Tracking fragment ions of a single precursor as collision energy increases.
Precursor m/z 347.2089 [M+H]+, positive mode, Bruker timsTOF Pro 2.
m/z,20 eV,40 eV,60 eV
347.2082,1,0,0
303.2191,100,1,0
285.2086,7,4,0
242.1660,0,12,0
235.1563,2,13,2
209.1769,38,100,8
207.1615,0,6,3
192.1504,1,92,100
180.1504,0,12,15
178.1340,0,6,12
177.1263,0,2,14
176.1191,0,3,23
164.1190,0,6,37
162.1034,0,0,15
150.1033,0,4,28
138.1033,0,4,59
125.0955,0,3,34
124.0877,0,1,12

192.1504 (C11H18N3+) becomes the base peak at high energy, while 303.2191 (C17H27N4O+) holds that role at low energy.
Question: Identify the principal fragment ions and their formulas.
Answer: 303.2191 C17H27N4O+; 235.1563 C12H19N4O+; 209.1769 C11H21N4+; 192.1504 C11H18N3+; 180.1504 C10H18N3+; 178.1340 C10H16N3+; 177.1263 C12H17O+; 176.1191 C10H14N3+
Question: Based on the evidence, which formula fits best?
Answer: C18H26N4O3
Question: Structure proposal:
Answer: CC(C)c1nc(CC2CCN(C(=O)C3(C(=O)O)CC=CC3)CC2)n[nH]1
